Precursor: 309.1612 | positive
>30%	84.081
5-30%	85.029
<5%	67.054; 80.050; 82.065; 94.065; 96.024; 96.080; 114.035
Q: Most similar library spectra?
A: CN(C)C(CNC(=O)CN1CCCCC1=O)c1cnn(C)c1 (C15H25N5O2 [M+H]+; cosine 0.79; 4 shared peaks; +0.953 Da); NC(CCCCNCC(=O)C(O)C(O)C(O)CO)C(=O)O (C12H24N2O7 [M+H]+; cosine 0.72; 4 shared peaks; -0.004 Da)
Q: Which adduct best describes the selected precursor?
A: [M+H]+
Q: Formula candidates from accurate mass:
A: C17H25O3P (-0.7 ppm), C16H21FN2O3 (+1.0 ppm), C18H25ClO2 (-1.2 ppm), C14H23F3N2S (+1.7 ppm), C16H21F5 (-7.8 ppm); 27 CHNOPSFCl formulas within 10 ppm
Q: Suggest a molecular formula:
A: C16H21FN2O3
Q: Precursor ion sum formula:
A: C16H22FN2O3+
Q: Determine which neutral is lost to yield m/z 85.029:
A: C12H17FN2O
Q: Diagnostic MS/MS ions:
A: 84.081 = tetrahydropyridinium (piperidine type)
Q: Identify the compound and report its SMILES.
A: CCOC1CC1C(=O)N1CCCC(Oc2ncccc2F)C1
Q: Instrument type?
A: Bruker timsTOF Pro 2
Q: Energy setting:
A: 60 eV
Q: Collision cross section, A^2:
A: 166.4
